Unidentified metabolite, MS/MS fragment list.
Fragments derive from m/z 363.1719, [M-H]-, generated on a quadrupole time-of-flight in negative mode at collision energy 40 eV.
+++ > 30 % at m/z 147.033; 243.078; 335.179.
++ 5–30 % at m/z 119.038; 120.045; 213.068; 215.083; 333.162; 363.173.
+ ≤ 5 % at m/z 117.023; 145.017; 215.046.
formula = C22H24N2O3
smiles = CCC(c1ccccc1)C1CCCN1C(=O)c1ccc2c(c1)NC(=O)CO2
